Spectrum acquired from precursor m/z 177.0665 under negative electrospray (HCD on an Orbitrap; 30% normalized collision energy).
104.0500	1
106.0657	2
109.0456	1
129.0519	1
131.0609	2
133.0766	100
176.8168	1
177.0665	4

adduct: [M-H]-
formula: C9H10N2O2
fragments: 133.0766 C8H9N2-
groups: carboxylic acid, pyridine
smiles: Nc1ncc2c(c1C(=O)O)CCC2
